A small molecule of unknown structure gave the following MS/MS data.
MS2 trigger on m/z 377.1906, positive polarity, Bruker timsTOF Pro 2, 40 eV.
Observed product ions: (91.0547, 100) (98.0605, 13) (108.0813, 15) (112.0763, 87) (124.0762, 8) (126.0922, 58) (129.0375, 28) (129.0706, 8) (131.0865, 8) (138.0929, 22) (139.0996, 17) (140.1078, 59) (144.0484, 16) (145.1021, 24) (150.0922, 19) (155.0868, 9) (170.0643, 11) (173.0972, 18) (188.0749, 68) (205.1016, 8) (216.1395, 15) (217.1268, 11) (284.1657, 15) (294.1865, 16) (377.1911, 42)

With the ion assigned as [M+H]+, the free molecule has mass 377.1906 - 1.0073 = 376.1833.
Against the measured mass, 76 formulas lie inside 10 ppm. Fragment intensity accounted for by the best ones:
C17H29FN2O4S +0.3 ppm, 92%
C15H23F3N6O2 -0.4 ppm, 90%
C16H27F2N4O2P -1.7 ppm, 90%
C18H22F2N6O +2.7 ppm, 86%
C20H28N2O3S +3.3 ppm, 97%
C20H28N2O3S (+3.3 ppm, RDBE 8) gives the best fit to the product ions.
Fragment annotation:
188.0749 C8H14NO2S+, loss of C12H15NO
140.1078 C8H14NO+, loss of C12H15NO2S
126.0922 C7H12NO+, loss of C13H17NO2S
112.0763 C6H10NO+, loss of C14H19NO2S
91.0547 C7H7+, loss of C13H22N2O3S; benzyl/tropylium
Substructure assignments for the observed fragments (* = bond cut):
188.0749 *CCOC1(C*)CCS(=N)(=O)CC1
91.0547 *C(*)c1ccccc1
The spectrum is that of 9-imino-4-[2-(3-phenylcyclobutyl)acetyl]-1-oxa-9lambda6-thia-4-azaspiro[5.5]undecan-9-one, C20H28N2O3S, SMILES O=S1(=N)CCC2(CC1)CN(C(=O)CC1CC(c3ccccc3)C1)CCO2.
